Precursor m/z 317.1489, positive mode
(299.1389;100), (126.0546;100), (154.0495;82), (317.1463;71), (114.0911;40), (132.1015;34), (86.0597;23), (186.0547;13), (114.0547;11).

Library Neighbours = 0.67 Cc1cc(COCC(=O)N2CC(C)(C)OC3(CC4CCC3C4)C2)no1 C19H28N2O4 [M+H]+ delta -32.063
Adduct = [M+H]+
Neutral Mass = 316.1423
Formula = C17H20N2O4
Neutral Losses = H2O (water) to 299.1389
Smiles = c1ccccc1-c1cc(CC(=O)N2CCOCC2CCO)no1
Instrument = Orbitrap ID-X
Collision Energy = NCE 20%
